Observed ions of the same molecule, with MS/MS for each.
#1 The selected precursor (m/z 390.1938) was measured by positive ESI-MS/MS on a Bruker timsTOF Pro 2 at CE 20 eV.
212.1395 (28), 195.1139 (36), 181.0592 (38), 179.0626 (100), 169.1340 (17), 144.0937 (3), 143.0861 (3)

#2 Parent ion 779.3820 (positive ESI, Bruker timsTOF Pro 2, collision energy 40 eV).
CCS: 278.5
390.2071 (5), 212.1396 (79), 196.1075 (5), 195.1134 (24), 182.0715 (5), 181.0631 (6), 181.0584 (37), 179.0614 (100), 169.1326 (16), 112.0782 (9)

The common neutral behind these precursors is 389.1865 from 390.1938 as [M+H]+, 389.1874 from 779.3820 as [2M+H]+.
- Assigned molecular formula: C21H28ClN3O2
- Key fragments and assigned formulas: from the [M+H]+ precursor, 212.1395 C10H18N3O2+; 179.0626 C11H12Cl+; 169.1340 C9H17N2O+; 144.0937 C11H12+; 143.0861 C11H11+
- Any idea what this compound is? N-[(4-chlorophenyl)(2-methylcyclopropyl)methyl]-2-(5-oxopyrrolidin-3-yl)piperidine-1-carboxamide
- 2D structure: CC1CC1C(NC(=O)N1CCCCC1C1CNC(=O)C1)c1ccc(Cl)cc1
